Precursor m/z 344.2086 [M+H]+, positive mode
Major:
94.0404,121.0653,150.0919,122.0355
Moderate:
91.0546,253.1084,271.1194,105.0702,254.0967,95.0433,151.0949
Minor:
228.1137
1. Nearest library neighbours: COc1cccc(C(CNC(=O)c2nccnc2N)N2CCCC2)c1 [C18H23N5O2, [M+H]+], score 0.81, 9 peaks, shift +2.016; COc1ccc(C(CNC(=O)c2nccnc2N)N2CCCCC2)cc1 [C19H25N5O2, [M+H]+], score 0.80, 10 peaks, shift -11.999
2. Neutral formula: C18H25N5O2
3. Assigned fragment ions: 150.0919 C9H12NO+; 121.0653 C8H9O+; 94.0404 C4H4N3+
4. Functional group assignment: amide, methoxy, tertiary amine, benzene ring
5. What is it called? 3-amino-N-[2-(diethylamino)-2-(3-methoxyphenyl)ethyl]pyrazine-2-carboxamide
6. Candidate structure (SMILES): CCN(CC)C(CNC(=O)c1nccnc1N)c1cccc(OC)c1
7. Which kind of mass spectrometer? Bruker timsTOF Pro 2
8. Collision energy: 40 eV
9. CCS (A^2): 181.2
